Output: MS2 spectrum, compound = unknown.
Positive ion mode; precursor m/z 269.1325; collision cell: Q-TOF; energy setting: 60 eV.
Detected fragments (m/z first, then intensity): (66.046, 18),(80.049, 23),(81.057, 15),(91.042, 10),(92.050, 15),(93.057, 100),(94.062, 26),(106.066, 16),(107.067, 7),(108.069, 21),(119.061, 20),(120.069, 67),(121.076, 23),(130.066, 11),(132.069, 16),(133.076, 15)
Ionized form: [M+H]+
Give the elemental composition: C13H20N2O2S
Enter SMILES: CS(=O)(=O)Nc1cccc(N2CCCCCC2)c1
Compound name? N-[3-(azepan-1-yl)phenyl]methanesulfonamide
